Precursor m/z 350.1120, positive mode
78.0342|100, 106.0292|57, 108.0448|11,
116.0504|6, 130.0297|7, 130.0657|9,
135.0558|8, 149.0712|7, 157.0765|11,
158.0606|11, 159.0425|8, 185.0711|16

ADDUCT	[M+H]+
CANDIDATE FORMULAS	C12H20N3O7P (+2.4 ppm), C17H14F3N3O2 (+2.6 ppm), C13H23Cl2F2NO3 (+6.9 ppm), C16H16FN3O5 (-7.7 ppm), C15H22F2NO2PS (-8.5 ppm); 87 CHNOPSFCl formulas within 10 ppm
FORMULA	C17H14F3N3O2
PRECURSOR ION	C17H15F3N3O2+
SMILES	O=C1NCCN(C(=O)c2cccnc2)C1c1ccccc1C(F)(F)F
INSTRUMENT	Bruker timsTOF Pro 2
COLLISION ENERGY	60 eV
CCS	173.9
